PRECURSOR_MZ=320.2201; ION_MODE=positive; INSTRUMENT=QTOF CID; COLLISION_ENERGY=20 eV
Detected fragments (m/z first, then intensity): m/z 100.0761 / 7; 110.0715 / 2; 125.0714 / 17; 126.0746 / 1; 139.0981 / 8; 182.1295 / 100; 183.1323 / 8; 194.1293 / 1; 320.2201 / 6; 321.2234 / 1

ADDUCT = [M+H]+
PRECURSOR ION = C15H26N7O+
FORMULA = C15H25N7O
RDBE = 7
GROUPS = secondary amine; tertiary amine; morpholine; imidazole
SMILES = CCn1ncc(CNCC2OCCN(C)C2c2cncn2C)n1
